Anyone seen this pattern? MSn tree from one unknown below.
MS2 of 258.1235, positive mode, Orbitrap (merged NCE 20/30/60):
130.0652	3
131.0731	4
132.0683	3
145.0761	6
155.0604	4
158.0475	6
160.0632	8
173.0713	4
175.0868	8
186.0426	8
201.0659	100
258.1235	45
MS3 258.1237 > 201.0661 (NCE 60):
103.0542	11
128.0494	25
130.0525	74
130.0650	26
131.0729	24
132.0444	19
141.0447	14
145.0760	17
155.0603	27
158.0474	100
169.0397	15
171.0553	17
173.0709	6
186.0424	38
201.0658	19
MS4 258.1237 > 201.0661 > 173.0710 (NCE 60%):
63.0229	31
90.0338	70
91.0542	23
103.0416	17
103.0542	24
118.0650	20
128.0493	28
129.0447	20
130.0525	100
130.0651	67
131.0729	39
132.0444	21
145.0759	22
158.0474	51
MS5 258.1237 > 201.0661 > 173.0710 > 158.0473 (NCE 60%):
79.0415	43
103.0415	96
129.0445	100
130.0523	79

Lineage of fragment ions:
C14H16N3O2+ -(C3H7N)-> C11H9N2O2+ -(CO)-> C10H9N2O+ -(CH3)-> C9H6N2O+
What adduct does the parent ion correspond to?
[M+H]+
What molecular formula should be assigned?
C14H15N3O2
2D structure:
Cn1c(=O)ccc2ccc(NC(=O)NC3CC3)cc21
